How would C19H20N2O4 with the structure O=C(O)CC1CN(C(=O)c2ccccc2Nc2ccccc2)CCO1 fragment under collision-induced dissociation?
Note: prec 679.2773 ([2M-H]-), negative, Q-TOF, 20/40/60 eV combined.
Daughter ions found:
large, >30%: 339.1357 [C19H19N2O4-] 212.0719 [C13H10NO2-] | medium, 5-30%: 168.0846 255.1128 [C15H15N2O2-] | small, <5%: 158.0600 [C10H8NO-] 222.0810 [C14H10N2O-]
Ion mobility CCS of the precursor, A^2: 247.2
